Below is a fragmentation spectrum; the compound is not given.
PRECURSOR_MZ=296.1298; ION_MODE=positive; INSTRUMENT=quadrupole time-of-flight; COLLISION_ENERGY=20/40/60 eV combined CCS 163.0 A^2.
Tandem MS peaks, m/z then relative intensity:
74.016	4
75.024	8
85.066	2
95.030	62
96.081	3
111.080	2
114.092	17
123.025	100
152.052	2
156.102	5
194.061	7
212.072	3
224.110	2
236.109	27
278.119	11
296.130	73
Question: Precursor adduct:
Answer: [M+H]+
Question: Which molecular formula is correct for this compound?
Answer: C15H18FNO4
Question: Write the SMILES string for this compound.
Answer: O=C(O)CCN(CC1CCCO1)C(=O)c1cccc(F)c1
Question: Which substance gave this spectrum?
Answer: 3-[1-(3-fluorophenyl)-N-[(oxolan-2-yl)methyl]formamido]propanoic acid
